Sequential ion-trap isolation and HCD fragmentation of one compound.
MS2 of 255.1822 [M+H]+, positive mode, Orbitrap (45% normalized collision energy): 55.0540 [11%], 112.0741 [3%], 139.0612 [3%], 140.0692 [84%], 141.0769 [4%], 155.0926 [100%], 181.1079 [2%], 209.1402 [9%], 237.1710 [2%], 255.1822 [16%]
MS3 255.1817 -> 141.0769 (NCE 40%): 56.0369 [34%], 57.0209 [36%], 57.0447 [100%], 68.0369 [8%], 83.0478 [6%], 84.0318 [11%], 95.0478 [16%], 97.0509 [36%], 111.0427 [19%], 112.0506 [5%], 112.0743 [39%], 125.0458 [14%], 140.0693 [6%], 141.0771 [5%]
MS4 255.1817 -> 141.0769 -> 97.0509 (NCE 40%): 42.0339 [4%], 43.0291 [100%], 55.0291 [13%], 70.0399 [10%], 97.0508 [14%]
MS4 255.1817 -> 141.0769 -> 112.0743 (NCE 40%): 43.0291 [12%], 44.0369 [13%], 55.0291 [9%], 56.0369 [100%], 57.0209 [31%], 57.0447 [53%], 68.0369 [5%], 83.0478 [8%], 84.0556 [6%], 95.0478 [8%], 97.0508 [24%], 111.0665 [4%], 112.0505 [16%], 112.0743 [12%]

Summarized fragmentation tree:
C12H23N4O2+ -(C7H14O)-> C5H9N4O+ -(C2H4O)-> C3H5N4+
C12H23N4O2+ -(C7H14O)-> C5H9N4O+ -(CHO)-> C4H8N4+
1. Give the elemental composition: C12H22N4O2
2. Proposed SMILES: CCCCC(CO)Nc1nc(NC)ncc1OC
3. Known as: Interferon receptor agonist
